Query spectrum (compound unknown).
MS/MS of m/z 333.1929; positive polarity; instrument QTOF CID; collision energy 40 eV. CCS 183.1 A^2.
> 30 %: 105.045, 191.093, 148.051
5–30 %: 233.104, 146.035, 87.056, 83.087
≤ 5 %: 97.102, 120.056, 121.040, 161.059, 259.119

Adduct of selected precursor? [M+H]+
Give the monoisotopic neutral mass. 332.1848
Fragment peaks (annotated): 233.104 C11H13N4O2+, 191.093 C9H11N4O+, 148.051 C7H6N3O+
From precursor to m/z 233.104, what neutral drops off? C6H12O
Molecular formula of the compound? C17H24N4O3
DBE: 8
Output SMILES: CN(Cc1nc(-c2cccnc2)no1)C(=O)CC(O)CC(C)(C)C
